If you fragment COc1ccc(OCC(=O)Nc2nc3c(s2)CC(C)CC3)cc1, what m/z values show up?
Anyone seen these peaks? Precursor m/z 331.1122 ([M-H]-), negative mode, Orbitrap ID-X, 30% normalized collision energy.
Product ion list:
strong (>30%): 108.021 123.044 167.063 331.110
medium (5-30%): 168.048
